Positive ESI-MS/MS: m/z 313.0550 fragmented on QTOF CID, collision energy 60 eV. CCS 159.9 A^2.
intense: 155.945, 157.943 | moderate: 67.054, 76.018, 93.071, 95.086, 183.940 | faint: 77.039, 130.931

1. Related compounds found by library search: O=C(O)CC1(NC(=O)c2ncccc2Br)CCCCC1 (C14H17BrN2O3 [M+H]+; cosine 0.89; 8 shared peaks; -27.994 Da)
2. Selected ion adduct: [M+H]+
3. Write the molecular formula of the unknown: C13H17BrN2O2
4. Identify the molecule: 3-bromo-N-[2-(2-hydroxyethyl)cyclopentyl]pyridine-2-carboxamide
5. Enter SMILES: O=C(NC1CCCC1CCO)c1ncccc1Br
